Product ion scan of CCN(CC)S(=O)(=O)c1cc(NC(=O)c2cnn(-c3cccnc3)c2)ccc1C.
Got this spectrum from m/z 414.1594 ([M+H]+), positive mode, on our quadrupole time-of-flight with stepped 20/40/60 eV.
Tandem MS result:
strong (>30%): 414.161 275.093 172.051
medium (5-30%): 277.108 257.082 145.064 72.081
weak (<5%): 250.099 220.088 145.041 106.066 79.055
